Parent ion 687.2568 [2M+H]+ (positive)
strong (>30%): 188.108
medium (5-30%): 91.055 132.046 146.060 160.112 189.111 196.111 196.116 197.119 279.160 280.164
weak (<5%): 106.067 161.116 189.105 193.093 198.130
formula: C19H21NO3S
fragments: 188.108 C12H14NO+, 132.046 C8H6NO+, 91.055 C7H7+
smiles: C1(C)CC1C(=O)Nc1cccc(CS(=O)(=O)Cc2ccccc2)c1
instrument: Bruker timsTOF Pro 2
collision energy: 60 eV
ccs: 248.8
